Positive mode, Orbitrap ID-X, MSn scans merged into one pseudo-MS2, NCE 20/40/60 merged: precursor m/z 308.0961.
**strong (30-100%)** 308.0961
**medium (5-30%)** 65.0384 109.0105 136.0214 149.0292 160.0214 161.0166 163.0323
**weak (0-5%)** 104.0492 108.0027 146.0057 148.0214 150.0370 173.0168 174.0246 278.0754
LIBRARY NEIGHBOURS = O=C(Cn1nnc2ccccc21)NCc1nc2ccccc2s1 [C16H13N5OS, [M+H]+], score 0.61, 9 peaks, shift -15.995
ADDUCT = [M+H]+
CANDIDATE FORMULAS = C16H13N5S (-1.1 ppm), C10H12F3N5O3 (-1.3 ppm), C13H11F2N5O2 (+2.4 ppm), C10H15ClF5N3 (+4.4 ppm); 22 CHNOPSFCl formulas within 5 ppm
FORMULA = C16H13N5S
PRECURSOR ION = C16H14N5S+
SMILES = Nc1[nH]nc(Nc2ccccc2)c1-c1nc2ccccc2s1
